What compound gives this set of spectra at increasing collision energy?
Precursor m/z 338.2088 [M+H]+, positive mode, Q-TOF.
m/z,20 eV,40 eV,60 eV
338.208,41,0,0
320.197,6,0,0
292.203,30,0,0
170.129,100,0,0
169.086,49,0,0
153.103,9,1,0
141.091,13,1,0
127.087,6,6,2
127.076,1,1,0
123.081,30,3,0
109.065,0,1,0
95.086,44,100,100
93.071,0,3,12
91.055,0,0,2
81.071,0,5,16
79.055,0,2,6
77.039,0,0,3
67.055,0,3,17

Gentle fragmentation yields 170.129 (C8H16N3O+) as the main ion, while stronger fragmentation makes 95.086 (C7H11+) the main ion.
fragments	292.203 C16H26N3O2+, 170.129 C8H16N3O+, 169.086 C9H13O3+, 141.091 C8H13O2+, 123.081 C8H11O+, 95.086 C7H11+, 93.071 C7H9+, 81.071 C6H9+
formula	C17H27N3O4
smiles	CC(NC(=O)CC1CCC(C(=O)O)CC1)c1nc(C(C)(C)C)no1
